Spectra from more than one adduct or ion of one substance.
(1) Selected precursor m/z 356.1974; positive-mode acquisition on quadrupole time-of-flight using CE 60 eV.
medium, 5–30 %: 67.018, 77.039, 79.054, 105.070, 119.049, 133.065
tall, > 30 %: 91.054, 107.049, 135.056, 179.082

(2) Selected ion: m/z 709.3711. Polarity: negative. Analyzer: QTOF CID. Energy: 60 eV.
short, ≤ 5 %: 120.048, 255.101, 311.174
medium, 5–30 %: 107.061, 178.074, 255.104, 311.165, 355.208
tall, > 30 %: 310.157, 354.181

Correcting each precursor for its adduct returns 355.1901 from 356.1974 as [M+H]+; 355.1892 from 709.3711 as [2M-H]-.
Q: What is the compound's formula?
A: C20H25N3O3
Q: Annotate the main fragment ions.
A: from the [2M-H]- precursor, 354.181 C20H24N3O3-; 310.157 C18H20N3O2-; 107.061 C6H7N2-
Q: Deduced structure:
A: CC1Cc2c(C(=O)NCc3ccccc3OCC3CC3)n[nH]c2C(C)O1
